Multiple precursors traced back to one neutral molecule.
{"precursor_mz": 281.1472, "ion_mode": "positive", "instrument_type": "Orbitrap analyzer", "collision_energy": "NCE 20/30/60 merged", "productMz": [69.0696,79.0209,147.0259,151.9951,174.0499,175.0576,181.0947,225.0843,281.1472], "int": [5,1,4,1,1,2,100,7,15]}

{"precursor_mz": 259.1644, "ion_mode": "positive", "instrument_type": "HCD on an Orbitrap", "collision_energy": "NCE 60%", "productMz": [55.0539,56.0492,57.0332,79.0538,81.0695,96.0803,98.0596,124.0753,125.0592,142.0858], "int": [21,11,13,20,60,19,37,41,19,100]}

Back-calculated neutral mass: 258.1580 from 281.1472 as [M+Na]+, 258.1571 from 259.1644 as [M+H]+.
Formula	C12H22N2O4
Fragments	from the [M+Na]+ precursor, 225.0843 C8H14N2NaO4+, 181.0947 C7H14N2NaO2+, 69.0696 C5H9+
Smiles	CC(C)(C)OC(=O)NC(CO)CC1CCNC1=O
